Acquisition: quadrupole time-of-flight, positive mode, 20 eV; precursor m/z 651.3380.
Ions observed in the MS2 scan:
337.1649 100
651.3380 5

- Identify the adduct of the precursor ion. [2M+Na]+
- Top-ranked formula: C17H22N4O2
